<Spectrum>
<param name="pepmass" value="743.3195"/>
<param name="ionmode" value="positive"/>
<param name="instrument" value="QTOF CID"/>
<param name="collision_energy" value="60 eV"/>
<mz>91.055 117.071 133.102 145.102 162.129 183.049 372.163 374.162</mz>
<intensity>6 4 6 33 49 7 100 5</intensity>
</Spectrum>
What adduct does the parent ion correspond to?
[2M+H]+
So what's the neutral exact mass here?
371.1555
Notable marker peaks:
91.055 = benzyl/tropylium
Composition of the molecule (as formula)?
C21H25NO3S
Moieties:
amide; sulfone; benzene ring
Any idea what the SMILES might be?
c1c(CC(=O)N2Cc3ccccc3CC2CC)cccc1S(=O)(=O)CC
